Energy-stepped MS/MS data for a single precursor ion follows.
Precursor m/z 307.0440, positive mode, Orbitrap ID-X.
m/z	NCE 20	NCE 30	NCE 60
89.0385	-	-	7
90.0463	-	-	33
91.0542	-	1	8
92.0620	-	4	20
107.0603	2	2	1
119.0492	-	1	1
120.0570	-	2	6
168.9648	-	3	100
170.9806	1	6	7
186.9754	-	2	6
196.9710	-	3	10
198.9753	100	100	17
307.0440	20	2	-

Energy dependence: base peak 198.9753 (C8H8BrO+) at low CE -> 168.9648 (C7H6Br+) at high CE.
How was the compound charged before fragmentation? [M+H]+
Write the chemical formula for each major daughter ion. 198.9753 C8H8BrO+; 168.9648 C7H6Br+; 92.0620 C7H8+; 90.0463 C7H6+
What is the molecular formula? C14H15BrN2O
Structure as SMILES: c1(OC)ccc(Br)cc1CNCc1ccccn1
